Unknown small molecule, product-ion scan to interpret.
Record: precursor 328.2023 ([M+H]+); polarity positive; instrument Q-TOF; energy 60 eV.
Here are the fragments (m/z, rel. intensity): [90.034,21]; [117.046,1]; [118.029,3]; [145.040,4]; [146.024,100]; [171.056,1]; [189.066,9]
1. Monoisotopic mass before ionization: 327.1947
2. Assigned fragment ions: 189.066 C10H9N2O2+, 145.040 C8H5N2O+
3. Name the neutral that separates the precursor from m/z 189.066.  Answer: C9H17N
4. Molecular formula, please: C19H25N3O2
5. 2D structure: O=c1c2ccccc2nc(N2CCC3CCCCC3C2)n1CCO
